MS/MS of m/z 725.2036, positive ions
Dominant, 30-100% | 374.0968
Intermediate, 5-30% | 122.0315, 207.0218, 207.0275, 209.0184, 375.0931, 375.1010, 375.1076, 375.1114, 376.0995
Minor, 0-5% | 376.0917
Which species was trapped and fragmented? [2M+Na]+. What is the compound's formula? C16H21N3O2S2. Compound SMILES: Cc1cc(NC(=O)C(C)SCc2csc(C3CCCC3)n2)no1. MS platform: Bruker timsTOF Pro 2. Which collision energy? 60 eV. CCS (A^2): 278.7.
